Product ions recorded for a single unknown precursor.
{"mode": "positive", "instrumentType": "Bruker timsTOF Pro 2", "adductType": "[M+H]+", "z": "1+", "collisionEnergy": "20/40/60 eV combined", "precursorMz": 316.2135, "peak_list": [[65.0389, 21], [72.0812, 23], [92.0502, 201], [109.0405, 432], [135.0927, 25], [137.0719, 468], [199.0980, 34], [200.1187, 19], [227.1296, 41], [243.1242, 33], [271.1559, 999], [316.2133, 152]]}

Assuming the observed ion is [M+H]+, M is 316.2135 - 1.0073 = 315.2062 Da.
Formula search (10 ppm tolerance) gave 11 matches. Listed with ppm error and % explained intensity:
C9H27ClFN9 +0.1 ppm, 85%
C17H25N5O +1.0 ppm, 100%
C14H26FN5O2 -2.6 ppm, 94%
C15H30N3O2P -4.3 ppm, 98%
Result: C17H25N5O (+1.0 ppm, RDBE 8). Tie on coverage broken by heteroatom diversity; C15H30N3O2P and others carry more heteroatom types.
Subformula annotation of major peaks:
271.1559 C15H19N4O+, loss of dimethylamine or ethylamine (C2H7N)
243.1242 C13H15N4O+, loss of C4H11N
227.1296 C13H15N4+, loss of C4H11NO
199.0980 C11H11N4+, loss of C6H15NO
137.0719 C7H9N2O+, loss of C10H17N3
109.0405 C5H5N2O+, loss of C12H21N3
92.0502 C6H6N+, loss of C11H20N4O
Structural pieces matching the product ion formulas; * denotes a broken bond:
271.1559 *CCN(Cc1ccccn1)C(=O)c1cc(C)nn1CC
243.1242 *N(Cc1ccccn1)C(=O)c1cc(C)nn1CC
137.0719 *C(=O)c1cc(C)nn1CC
109.0405 *C(=O)c1cc(C)nn1*
Compound: CCn1nc(C)cc1C(=O)N(CCN(C)C)Cc1ccccn1; Formula: C17H25N5O
